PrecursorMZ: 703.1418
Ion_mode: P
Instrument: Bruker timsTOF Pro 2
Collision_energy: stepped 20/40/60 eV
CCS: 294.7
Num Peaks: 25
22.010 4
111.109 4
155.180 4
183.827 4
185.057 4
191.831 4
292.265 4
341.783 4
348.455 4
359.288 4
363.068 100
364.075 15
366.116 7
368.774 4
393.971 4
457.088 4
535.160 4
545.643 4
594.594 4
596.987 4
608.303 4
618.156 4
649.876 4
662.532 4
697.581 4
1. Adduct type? [2M+Na]+
2. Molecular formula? C14H17ClN4O2S
3. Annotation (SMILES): [nH]1nc(C)nc1SCC(=O)N(C)Cc1cc(Cl)ccc1OC
